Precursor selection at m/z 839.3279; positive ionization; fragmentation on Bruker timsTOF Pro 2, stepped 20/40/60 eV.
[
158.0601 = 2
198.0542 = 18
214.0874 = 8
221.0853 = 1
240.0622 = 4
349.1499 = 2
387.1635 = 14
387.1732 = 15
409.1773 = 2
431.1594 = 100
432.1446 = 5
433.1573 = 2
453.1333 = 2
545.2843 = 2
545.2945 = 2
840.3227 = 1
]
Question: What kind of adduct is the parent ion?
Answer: [2M+Na]+
Question: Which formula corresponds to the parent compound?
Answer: C23H24N2O5
Question: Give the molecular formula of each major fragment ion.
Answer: 214.0874 C13H12NO2+; 198.0542 C12H8NO2+
Question: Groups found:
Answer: carboxylic acid; amide; methoxy; benzene ring; indole
Question: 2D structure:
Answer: COc1cc2c(cc1OC)C(CC(=O)O)N(C(=O)c1cccc3c1ccn3C)CC2
Question: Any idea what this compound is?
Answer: 2-[6,7-dimethoxy-2-(1-methyl-1H-indole-4-carbonyl)-1,2,3,4-tetrahydroisoquinolin-1-yl]acetic acid
